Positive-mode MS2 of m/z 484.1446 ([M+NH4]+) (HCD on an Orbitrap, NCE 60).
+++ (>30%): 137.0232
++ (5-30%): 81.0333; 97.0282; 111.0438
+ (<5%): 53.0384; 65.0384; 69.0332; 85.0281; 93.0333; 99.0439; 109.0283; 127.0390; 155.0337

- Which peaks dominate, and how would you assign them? 137.0232 C7H5O3+, 111.0438 C6H7O2+, 97.0282 C5H5O2+, 81.0333 C5H5O+, 69.0332 C4H5O+
- Neutral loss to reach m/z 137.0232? C14H21NO9
- Formula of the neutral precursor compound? C21H22O12
- What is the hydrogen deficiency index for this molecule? 11
- What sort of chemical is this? Phenylpropanoids and polyketides > Tannins > Hydrolyzable tannins
- Structure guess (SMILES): COc1cc(C(=O)O)ccc1OC1OC(COC(=O)c2ccc(O)c(O)c2)C(O)C(O)C1O
